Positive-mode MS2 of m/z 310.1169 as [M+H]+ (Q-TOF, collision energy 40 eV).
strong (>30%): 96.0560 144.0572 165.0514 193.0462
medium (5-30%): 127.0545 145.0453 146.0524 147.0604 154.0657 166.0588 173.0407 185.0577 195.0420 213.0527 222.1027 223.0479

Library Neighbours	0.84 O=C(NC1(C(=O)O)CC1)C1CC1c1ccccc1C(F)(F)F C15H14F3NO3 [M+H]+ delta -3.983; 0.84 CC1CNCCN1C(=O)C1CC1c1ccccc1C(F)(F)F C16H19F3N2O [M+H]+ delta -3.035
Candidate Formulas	C12H24ClN3S2 (-1.3 ppm), C15H14F3N3O (+2.4 ppm), C9H16F5N3O3 (-5.0 ppm), C9H17ClFN7O2 (-6.5 ppm), C11H21Cl2N5O (-8.7 ppm); 40 CHNOPSFCl formulas within 10 ppm
Formula	C15H14F3N3O
Precursor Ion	C15H15F3N3O+
Groups	amide, benzene ring, pyrazole, trifluoromethyl
Smiles	Cn1cc(NC(=O)C2CC2c2ccccc2C(F)(F)F)cn1
